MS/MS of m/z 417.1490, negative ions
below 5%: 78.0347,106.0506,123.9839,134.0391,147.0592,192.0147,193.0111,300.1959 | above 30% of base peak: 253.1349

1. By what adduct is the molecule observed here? [M+HCOO]-
2. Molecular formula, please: C20H24N2O3S
3. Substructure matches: amide; sulfone; benzene ring; pyridine
4. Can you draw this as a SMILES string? CC(CC(=O)N(Cc1cccnc1)C1CCS(=O)(=O)C1)c1ccccc1
5. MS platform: Bruker timsTOF Pro 2
6. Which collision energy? 40 eV
7. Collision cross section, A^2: 194.1
